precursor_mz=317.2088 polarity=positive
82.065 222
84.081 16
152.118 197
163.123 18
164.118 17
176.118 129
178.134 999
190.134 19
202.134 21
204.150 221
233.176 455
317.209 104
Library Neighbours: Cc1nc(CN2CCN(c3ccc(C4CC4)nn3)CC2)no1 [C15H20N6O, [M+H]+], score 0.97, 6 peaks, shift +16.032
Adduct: [M+H]+
Formula: C16H24N6O
Fragments: 233.176 C13H21N4+; 178.134 C10H16N3+; 82.065 C5H8N+
Smiles: CCc1c(C)nc(C)nc1N1CCN(Cc2nnc(C)o2)CC1
Instrument: Orbitrap ID-X
Collision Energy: NCE 45%
